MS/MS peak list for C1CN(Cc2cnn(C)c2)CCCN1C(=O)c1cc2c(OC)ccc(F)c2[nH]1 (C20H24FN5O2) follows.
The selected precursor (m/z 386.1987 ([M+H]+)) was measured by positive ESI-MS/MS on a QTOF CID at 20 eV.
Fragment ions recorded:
386.2001;21 304.1464;14 290.1306;4 286.0992;2 260.1205;10 127.0875;9 95.0612;100.
Collision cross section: 196.9
